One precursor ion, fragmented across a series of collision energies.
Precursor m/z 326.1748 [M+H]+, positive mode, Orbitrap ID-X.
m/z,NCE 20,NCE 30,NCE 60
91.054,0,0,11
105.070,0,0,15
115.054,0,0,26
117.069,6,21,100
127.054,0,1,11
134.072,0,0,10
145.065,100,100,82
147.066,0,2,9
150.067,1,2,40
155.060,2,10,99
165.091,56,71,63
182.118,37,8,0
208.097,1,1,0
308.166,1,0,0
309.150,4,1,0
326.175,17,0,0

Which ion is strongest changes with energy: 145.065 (C10H9O+) at the low end, 117.069 (C9H9+) at the high end.
fragments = 182.118 C10H16NO2+; 165.091 C10H13O2+; 150.067 C9H10O2+; 145.065 C10H9O+; 127.054 C10H7+; 117.069 C9H9+; 115.054 C9H7+; 105.070 C8H9+
formula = C20H23NO3
smiles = COc1ccc(CCNC(=O)C2CC2c2ccccc2)cc1OC
